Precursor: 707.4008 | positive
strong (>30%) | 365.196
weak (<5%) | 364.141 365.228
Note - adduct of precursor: [2M+Na]+. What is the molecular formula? C19H26N4O2. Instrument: Bruker timsTOF Pro 2. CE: 40 eV. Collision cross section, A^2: 257.6.
